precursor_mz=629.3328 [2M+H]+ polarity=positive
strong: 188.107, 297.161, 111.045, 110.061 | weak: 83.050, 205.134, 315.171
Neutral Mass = 314.1630
Formula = C18H22N2O3
Fragments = 297.161 C18H21N2O2+; 188.107 C12H14NO+; 111.045 C6H7O2+; 110.061 C6H8NO+; 83.050 C5H7O+
Rdbe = 9
Smiles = CC(NCc1ccc(CO)o1)c1cccc(N2CCCC2=O)c1
Name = 1-{3-[1-({[5-(hydroxymethyl)furan-2-yl]methyl}amino)ethyl]phenyl}pyrrolidin-2-one
Instrument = Bruker timsTOF Pro 2
Collision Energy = 40 eV
Ccs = 240.7
